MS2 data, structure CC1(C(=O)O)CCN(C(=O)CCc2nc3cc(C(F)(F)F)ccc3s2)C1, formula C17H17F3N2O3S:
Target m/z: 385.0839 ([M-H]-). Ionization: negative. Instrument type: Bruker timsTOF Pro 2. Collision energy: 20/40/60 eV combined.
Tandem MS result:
# STRONG, >30%
128.0720 [C6H10NO2-] / 201.9941 [C8H3F3NS-] / 385.0838 [C17H16F3N2O3S-]
# MEDIUM, 5-30%
161.9816 [C8HFNS-] / 181.9877 [C8H2F2NS-] / 191.0020 / 273.0311 [C11H8F3N2OS-] / 341.0939 [C16H16F3N2OS-]
